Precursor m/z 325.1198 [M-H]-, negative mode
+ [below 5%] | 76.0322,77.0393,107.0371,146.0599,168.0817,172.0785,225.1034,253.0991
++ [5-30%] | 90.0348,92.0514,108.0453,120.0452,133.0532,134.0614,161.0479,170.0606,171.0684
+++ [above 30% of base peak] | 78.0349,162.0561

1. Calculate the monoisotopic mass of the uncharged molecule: 326.1267
2. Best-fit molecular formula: C18H18N2O4
3. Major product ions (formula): 162.0561 C9H8NO2-, 161.0479 C9H7NO2-, 108.0453 C6H6NO-, 90.0348 C6H4N-, 78.0349 C5H4N-
4. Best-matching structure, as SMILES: O=C(O)c1ccc(C(=O)N2CCC(OCc3ccncc3)C2)cc1
5. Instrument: Bruker timsTOF Pro 2
6. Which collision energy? 40 eV
7. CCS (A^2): 190.7
